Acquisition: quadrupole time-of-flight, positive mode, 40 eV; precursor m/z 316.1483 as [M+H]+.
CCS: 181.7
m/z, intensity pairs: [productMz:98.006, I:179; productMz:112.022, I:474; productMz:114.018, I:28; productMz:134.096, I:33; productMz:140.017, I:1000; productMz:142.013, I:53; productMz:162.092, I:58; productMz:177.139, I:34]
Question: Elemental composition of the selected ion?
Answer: C17H22N3OS+
Question: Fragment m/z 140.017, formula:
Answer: C6H6NOS+
Question: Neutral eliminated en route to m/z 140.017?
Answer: C11H16N2
Question: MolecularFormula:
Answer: C17H21N3OS
Question: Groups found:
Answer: amide, aniline nitrogen, benzene ring, piperazine, thiazole
Question: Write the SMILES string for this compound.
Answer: Cc1cccc(N2CCN(C(=O)CCc3nccs3)CC2)c1
Question: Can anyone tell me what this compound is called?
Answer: 1-[4-(3-methylphenyl)piperazin-1-yl]-3-(1,3-thiazol-2-yl)propan-1-one
